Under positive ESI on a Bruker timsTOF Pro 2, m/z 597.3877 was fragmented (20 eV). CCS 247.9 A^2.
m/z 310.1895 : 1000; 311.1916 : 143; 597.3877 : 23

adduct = [2M+Na]+
neutral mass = 287.1998
formula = C17H25N3O
fragments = 310.1895 C17H25N3NaO+
